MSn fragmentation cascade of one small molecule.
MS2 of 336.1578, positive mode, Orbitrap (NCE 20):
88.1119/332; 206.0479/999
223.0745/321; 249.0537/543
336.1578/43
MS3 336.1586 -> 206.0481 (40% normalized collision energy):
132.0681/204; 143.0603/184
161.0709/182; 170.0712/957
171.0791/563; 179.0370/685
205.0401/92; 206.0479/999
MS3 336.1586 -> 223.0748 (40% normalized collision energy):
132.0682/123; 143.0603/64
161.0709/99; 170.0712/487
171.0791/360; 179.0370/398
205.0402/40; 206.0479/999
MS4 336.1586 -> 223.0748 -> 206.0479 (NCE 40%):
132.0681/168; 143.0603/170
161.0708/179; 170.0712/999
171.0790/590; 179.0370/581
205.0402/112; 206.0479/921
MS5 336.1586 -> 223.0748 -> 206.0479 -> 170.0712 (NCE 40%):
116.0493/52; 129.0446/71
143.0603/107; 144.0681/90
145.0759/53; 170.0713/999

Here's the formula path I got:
C16H23ClN5O+ -(C6H14N2O)-> C10H9ClN3+
C16H23ClN5O+ -(C6H11NO)-> C10H12ClN4+ -(H3N)-> C10H9ClN3+ -(ClH)-> C10H8N3+
{"adduct": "[M+H]+", "formula": "C16H22ClN5O", "smiles": "Cc1ccc(CNC(=O)NCC(C)(C)C)c(-n2cc(Cl)cn2)n1"}
